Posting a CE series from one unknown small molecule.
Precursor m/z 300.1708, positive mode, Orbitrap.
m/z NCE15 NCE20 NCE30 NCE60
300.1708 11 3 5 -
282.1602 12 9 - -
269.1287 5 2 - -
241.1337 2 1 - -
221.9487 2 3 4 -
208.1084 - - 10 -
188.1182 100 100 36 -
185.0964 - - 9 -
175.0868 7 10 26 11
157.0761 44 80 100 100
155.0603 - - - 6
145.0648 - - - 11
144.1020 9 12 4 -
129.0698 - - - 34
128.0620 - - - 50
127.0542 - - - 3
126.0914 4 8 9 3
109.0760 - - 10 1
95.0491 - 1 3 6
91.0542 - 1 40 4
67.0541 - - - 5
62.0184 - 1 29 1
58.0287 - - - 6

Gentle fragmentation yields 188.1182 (C11H14N3+) as the main ion, while stronger fragmentation makes 157.0761 (C10H9N2+) the main ion.
Q: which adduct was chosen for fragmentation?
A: [M+H]+
Q: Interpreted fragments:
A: 282.1602 C17H20N3O+; 188.1182 C11H14N3+; 157.0761 C10H9N2+; 144.1020 C7H14NO2+
Q: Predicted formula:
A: C17H21N3O2
Q: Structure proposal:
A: CN(Cc1cc(-c2ccccc2)n[nH]1)C(=O)C1(O)CCCC1
